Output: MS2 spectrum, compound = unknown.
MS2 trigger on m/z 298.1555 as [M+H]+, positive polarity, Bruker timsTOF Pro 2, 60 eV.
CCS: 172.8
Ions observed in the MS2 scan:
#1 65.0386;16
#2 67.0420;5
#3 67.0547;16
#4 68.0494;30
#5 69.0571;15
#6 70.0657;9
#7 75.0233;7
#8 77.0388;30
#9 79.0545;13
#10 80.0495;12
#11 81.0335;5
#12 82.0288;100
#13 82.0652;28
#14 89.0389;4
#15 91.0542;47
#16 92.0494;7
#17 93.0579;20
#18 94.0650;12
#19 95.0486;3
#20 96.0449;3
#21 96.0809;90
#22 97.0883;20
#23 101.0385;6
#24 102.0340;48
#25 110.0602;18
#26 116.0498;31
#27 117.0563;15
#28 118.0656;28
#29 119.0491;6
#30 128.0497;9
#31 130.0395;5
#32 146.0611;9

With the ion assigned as [M+H]+, the free molecule has mass 298.1555 - 1.0073 = 297.1482.
Accurate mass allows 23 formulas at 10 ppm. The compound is C17H19N3O2 (+1.7 ppm, 10 rings plus double bonds).
Subformula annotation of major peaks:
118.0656 C8H8N+, loss of C9H12N2O2
116.0498 C8H6N+, loss of C9H14N2O2
102.0340 C7H4N+, loss of C10H16N2O2
96.0809 C6H10N+, loss of C11H10N2O2
91.0542 C7H7+, loss of C10H13N3O2
82.0652 C5H8N+, loss of C12H12N2O2
82.0288 C4H4NO+, loss of C13H16N2O
77.0388 C6H5+, loss of C11H15N3O2; phenyl
68.0494 C4H6N+, loss of C13H14N2O2
Which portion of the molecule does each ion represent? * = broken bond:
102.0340 *c1cccc(C#N)c1
96.0809 *CCN1CCCC1*
82.0652 *CN1CCCC1*
82.0288 *c1cc(C)no1
Result: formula C17H19N3O2, SMILES Cc1cc(C2CCCN2CCOc2cccc(C#N)c2)on1
